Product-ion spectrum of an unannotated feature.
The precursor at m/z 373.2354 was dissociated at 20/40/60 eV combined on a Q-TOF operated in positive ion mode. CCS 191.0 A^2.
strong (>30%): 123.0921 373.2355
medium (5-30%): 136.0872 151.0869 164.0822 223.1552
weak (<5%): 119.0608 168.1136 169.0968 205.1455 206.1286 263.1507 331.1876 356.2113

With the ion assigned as [M+H]+, the free molecule has mass 373.2354 - 1.0073 = 372.2281.
Of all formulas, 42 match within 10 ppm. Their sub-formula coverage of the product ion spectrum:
C19H28N6O2 +2.0 ppm, 100%
C17H33N4O3P -2.4 ppm, 99%
C14H29ClN10 +4.3 ppm, 100%
C18H32N2O6 +5.6 ppm, 99%
C17H27F3N6 +8.6 ppm, 99%
Coverage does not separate C19H28N6O2 from C14H29ClN10; the formula is C19H28N6O2 (+2.0 ppm, RDBE 9).
Fragment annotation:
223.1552 C11H19N4O+, loss of C8H10N2O
164.0822 C8H10N3O+, loss of C11H19N3O
151.0869 C8H11N2O+, loss of C11H18N4O
136.0872 C7H10N3+, loss of C12H19N3O2
123.0921 C7H11N2+, loss of C12H18N4O2
Each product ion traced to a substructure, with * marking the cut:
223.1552 *NC1CCC(=O)NC1c1ccnn1C(C)C
164.0822 *NC(=O)Cc1c(C)nn(C)c1C
151.0869 *C(=O)Cc1c(C)nn(C)c1C
136.0872 *NC(*)c1ccnn1C(C)C
These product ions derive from Cc1nn(C)c(C)c1CC(=O)NC1CCC(=O)NC1c1ccnn1C(C)C, molecular formula C19H28N6O2.
